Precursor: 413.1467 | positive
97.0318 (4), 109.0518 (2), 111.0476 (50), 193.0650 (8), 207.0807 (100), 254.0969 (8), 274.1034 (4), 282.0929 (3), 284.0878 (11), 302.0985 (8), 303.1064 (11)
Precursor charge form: [M+H]+
Neutral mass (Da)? 412.1387
Top-ranked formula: C26H18F2N2O
What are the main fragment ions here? 303.1064 C20H14FNO+; 207.0807 C15H11O+; 111.0476 C6H6FN+
Class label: Benzenoids / Anthracenes
Structure, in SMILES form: O=C1c2ccccc2C(Cc2ccnc(F)c2)(Cc2ccnc(F)c2)c2ccccc21
MS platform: Orbitrap ID-X
Collision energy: 60% (normalized)
